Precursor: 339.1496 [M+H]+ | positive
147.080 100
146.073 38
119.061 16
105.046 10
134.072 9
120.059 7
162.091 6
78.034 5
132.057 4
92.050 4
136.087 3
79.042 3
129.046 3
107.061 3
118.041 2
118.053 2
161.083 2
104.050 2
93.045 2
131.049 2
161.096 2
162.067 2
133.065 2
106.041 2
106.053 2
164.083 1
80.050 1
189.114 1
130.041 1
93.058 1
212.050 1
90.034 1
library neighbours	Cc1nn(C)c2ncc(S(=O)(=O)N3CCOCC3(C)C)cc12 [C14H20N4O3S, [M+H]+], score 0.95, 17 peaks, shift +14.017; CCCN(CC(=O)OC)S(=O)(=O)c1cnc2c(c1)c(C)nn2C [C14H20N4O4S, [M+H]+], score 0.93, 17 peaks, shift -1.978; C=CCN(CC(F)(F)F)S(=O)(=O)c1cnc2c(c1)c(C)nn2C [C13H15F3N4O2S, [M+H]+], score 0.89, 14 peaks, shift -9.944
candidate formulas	C15H22N4O3S (+3.1 ppm), C11H22N4O8 (-4.3 ppm), C10H20F2N8OS (-7.6 ppm), C20H22N2OS (-8.8 ppm); 51 CHNOPSFCl formulas within 10 ppm
formula	C15H22N4O3S
fragments	146.073 C8H8N3+; 134.072 C7H8N3+; 78.034 C5H4N+
groups	sulfonamide; pyridine; morpholine; pyrazole
smiles	CCC1(C)COCCN1S(=O)(=O)c1cnc2c(c1)c(C)nn2C
instrument	Bruker timsTOF Pro 2
collision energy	60 eV
ccs	180.1
